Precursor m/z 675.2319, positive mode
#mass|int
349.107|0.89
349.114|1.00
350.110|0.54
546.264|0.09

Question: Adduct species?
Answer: [2M+Na]+
Question: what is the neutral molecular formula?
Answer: C17H18N4OS
Question: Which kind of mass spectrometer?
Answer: Bruker timsTOF Pro 2
Question: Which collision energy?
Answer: 20 eV
Question: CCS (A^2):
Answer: 242.9
